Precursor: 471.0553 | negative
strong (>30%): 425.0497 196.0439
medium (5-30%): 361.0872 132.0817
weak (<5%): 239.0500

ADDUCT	[M+HCOO]-
FORMULA	C19H20Cl2N2O3S
FRAGMENTS	425.0497 C19H19Cl2N2O3S-, 196.0439 C9H10NO2S-, 132.0817 C9H10N-
GROUPS	sulfone; urea; benzene ring; aryl chloride
SMILES	c1(Cl)cc(Cl)ccc1CC(C)NC(=O)N1CCS(=O)(=O)c2ccccc2C1
INSTRUMENT	Bruker timsTOF Pro 2
COLLISION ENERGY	20 eV
CCS	195.1
